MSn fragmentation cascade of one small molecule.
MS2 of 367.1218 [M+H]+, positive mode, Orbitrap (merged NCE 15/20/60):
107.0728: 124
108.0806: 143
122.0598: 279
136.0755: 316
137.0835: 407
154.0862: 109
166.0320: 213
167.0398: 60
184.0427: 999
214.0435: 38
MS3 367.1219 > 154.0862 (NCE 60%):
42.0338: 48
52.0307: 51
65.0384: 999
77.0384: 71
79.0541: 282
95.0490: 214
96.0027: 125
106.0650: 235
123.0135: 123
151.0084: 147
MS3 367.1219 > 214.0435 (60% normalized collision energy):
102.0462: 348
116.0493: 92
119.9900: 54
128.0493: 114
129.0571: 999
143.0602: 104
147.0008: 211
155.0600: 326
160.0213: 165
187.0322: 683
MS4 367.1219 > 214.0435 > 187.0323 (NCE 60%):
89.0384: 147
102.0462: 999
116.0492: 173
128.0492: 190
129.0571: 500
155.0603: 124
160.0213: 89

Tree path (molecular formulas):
C19H19N4O2S+ -(C8H11NO2)-> C11H8N3S+ -(CHN)-> C10H7N2S+
formula: C19H18N4O2S
class: Sulfinylbenzimidazoles
smiles: COc1ccnc(C[S+]([O-])c2nc3ccc(-n4cccc4)cc3[nH]2)c1C
name: (4-methoxy-3-methylpyridin-2-yl)methyl-oxido-(5-pyrrol-1-yl-1H-benzimidazol-2-yl)sulfanium
